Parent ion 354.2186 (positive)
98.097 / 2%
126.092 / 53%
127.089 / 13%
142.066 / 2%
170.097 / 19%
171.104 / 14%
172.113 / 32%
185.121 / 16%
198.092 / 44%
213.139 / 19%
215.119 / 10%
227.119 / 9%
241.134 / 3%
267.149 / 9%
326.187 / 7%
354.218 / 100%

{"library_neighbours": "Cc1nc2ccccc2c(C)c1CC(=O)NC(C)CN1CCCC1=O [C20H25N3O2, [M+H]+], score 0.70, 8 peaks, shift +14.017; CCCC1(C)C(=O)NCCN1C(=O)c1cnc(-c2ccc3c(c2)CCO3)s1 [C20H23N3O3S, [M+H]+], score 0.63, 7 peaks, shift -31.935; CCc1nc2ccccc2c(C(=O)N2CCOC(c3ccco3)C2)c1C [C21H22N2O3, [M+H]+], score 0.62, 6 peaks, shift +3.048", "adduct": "[M+H]+", "neutral_mass": "353.2103", "formula": "C21H27N3O2", "smiles": "CCc1nc2ccccc2c(C(=O)N2CCC(N3CCOCC3)C2)c1C", "instrument": "Bruker timsTOF Pro 2", "collision_energy": "40 eV", "ccs": "190.2"}
